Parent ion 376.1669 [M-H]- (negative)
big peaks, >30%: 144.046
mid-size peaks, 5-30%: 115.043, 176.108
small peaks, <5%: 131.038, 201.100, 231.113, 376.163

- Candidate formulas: C22H23N3O3 (+0.6 ppm), C11H28FN5O6S (-0.7 ppm), C16H28ClF4NO2 (-0.8 ppm), C15H20FN9O2 (+4.7 ppm), C22H23F4N (-6.6 ppm); 71 CHNOPSFCl formulas within 10 ppm
- What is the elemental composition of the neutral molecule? C22H23N3O3
- Name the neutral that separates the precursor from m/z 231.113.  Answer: C9H7NO
- Predicted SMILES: CCN(CC)C(=O)c1ccc(CNC(=O)c2ccc(-c3cnco3)cc2)cc1
- Putative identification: N-{[4-(diethylcarbamoyl)phenyl]methyl}-4-(1,3-oxazol-5-yl)benzamide
- Which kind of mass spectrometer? Bruker timsTOF Pro 2
- Collision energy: 40 eV
- Collision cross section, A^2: 206.8
